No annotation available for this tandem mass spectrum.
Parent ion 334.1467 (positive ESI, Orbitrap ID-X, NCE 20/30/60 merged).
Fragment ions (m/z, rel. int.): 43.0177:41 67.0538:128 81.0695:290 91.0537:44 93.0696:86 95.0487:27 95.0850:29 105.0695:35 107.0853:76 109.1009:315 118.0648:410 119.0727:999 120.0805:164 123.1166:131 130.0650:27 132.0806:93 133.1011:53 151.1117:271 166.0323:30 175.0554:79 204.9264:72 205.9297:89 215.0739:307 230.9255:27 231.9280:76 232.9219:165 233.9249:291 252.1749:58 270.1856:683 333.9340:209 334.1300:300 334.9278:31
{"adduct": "[M+H]+", "formula": "C18H23NO3S", "smiles": "CC1(C)C2CCC1(CS(=O)(=O)N1CCc3ccccc31)C(=O)C2"}
